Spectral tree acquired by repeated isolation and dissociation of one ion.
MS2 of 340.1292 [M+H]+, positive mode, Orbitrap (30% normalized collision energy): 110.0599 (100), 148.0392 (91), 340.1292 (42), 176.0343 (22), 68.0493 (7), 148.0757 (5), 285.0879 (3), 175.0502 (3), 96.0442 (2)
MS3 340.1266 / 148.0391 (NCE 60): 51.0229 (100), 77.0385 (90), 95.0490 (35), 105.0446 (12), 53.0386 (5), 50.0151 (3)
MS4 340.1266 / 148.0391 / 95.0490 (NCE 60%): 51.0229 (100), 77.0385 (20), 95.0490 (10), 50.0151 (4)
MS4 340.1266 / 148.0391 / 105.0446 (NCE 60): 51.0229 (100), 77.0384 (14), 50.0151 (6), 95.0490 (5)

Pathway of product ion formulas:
C18H18N3O4+, minus C10H12N2O2 gives C8H6NO2+
MolecularFormula: C18H17N3O4. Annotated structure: Cc1cc(OC2CN(C(=O)Cn3c(=O)oc4ccccc43)C2)ccn1.
